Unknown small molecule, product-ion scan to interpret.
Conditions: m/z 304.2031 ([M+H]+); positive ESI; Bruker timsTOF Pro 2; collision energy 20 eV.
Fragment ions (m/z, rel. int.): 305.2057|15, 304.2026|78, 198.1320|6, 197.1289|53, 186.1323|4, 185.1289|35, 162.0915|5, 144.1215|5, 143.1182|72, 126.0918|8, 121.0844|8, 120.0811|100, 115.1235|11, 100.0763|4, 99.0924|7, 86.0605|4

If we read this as [M+H]+, the neutral should be 304.2031 - 1.0073 = 303.1958 Da.
Candidates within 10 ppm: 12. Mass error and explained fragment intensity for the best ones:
C10H25N9S +1.5 ppm, 63%
C17H25N3O2 +3.8 ppm, 91%
C14H29N3O2S -7.3 ppm, 63%
Best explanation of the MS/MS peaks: C17H25N3O2 (+3.8 ppm, RDBE 7).
Which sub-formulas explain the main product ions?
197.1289 C10H17N2O2+, loss of C7H9N
185.1289 C9H17N2O2+, loss of C8H9N
143.1182 C7H15N2O+, loss of C10H11NO
126.0918 C7H12NO+, loss of C10H14N2O
120.0811 C8H10N+, loss of C9H16N2O2
115.1235 C6H15N2+, loss of C11H11NO2
99.0924 C5H11N2+, loss of C12H15NO2
Assign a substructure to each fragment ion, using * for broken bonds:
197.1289 *CCC(=O)N1CCN(C)C(=O)C1(C)C
185.1289 *CC(=O)N1CCN(C)C(=O)C1(C)C
143.1182 *N1CCN(C)C(=O)C1(C)C
126.0918 *CCN(C)C(=O)C(*)(C)C
So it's C(CC(=O)N1CCN(C)C(=O)C1(C)C)Nc1ccccc1C, which fits C17H25N3O2.
